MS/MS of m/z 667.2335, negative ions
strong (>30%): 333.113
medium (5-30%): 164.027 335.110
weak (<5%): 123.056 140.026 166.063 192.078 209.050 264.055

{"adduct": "[2M-H]-", "formula": "C16H19ClN4O2", "groups": "amide, aniline nitrogen, benzene ring, piperazine, pyrazole, aryl chloride", "smiles": "Cc1c(Cl)cccc1N1CCN(C(=O)c2cc(O)n(C)n2)CC1", "name": "3-[4-(3-chloro-2-methylphenyl)piperazine-1-carbonyl]-1-methyl-1H-pyrazol-5-ol", "instrument": "Bruker timsTOF Pro 2", "collision_energy": "60 eV", "ccs": "254.7"}
